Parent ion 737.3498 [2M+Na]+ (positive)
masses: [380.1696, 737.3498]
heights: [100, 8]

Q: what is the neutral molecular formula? C18H23N5O3. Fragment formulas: 380.1696 C18H23N5NaO3+. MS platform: Bruker timsTOF Pro 2. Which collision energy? 20 eV. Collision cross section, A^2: 273.2.
